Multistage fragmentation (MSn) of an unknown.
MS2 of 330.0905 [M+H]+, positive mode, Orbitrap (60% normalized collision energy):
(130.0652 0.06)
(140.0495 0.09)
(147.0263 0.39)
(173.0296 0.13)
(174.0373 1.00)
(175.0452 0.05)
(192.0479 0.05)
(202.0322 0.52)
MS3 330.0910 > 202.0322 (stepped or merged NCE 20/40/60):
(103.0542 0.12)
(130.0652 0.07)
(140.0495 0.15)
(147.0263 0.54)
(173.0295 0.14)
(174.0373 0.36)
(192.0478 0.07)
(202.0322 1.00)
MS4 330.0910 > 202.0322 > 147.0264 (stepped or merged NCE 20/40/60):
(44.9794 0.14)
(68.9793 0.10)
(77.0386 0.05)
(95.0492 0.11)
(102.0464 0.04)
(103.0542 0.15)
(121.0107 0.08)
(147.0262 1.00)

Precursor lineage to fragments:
C16H16N3O3S+ -(C5H8N2O2)-> C11H8NOS+ -(C2HNO)-> C9H7S+
Formula	C16H15N3O3S
Smiles	Cc1nc(-c2cccs2)ccc1C(=O)NC1CCC(=O)NC1=O
